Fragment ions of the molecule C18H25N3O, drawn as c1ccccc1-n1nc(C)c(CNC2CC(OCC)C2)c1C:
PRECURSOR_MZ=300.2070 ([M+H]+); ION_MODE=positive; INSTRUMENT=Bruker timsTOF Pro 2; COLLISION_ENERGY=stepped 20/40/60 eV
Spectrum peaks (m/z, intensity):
* 77.039[42]
* 115.055[61]
* 117.057[40]
* 118.065[187]
* 142.065[43]
* 143.073[159]
* 144.081[113]
* 157.090[41]
* 158.097[198]
* 167.073[87]
* 168.082[128]
* 169.076[106]
* 170.084[132]
* 173.107[53]
* 185.108[999]
* 300.207[782]
